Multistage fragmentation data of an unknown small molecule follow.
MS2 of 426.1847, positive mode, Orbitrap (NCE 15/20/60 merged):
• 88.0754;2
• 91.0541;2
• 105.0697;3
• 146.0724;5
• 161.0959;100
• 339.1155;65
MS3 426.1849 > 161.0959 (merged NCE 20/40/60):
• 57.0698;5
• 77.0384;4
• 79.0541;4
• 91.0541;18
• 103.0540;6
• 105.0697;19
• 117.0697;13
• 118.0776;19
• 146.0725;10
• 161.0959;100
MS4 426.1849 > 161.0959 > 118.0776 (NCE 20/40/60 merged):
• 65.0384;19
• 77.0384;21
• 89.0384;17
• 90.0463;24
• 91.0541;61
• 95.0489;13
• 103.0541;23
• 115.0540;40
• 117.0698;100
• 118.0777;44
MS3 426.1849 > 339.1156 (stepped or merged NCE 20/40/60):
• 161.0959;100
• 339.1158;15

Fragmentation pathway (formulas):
C23H28N3O3S+ -(C12H15N3O2S)-> C11H13O+ -(C2H3O)-> C9H10+
C23H28N3O3S+ -(C4H9NO)-> C19H19N2O2S+
adduct	[M+H]+
formula	C23H27N3O3S
name	4-tert-butyl-N-{[2-(morpholin-4-ylcarbonyl)phenyl]carbamothioyl}benzamide
smiles	CC(C)(C)c1ccc(C(=O)NC(=S)Nc2ccccc2C(=O)N2CCOCC2)cc1
